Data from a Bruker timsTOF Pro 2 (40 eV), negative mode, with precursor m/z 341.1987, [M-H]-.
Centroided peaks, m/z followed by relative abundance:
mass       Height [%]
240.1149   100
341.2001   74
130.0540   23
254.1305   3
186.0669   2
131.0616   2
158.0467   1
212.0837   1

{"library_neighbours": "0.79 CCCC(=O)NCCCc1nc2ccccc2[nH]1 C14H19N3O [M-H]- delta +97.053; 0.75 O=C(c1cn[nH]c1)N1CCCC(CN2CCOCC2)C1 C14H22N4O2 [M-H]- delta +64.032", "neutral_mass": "342.2056", "formula": "C19H26N4O2", "smiles": "c1cc2[nH]c(C)nc2cc1C(=O)N1CCCCC1CN1CCOCC1"}
